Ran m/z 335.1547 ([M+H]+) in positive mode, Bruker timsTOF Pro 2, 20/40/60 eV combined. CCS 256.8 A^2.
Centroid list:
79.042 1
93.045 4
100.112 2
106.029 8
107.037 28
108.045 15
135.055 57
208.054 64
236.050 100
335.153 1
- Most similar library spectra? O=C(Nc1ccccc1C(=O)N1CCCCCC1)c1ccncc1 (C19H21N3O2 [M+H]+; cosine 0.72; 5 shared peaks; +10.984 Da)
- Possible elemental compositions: C16H22N4O2S (+3.2 ppm), C10H25Cl2FN6O (+7.0 ppm), C13H23F5N2S (-8.3 ppm); 52 CHNOPSFCl formulas within 10 ppm
- What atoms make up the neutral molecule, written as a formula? C16H22N4O2S
- Ion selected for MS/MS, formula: C16H23N4O2S+
- Contained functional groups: amide, thioether, piperidine, furan
- Deduced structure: Cc1occc1-c1nnc(SCC(=O)N2CCC(C)CC2)n1C
- Putative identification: 2-{[4-methyl-5-(2-methylfuran-3-yl)-4H-1,2,4-triazol-3-yl]sulfanyl}-1-(4-methylpiperidin-1-yl)ethan-1-one
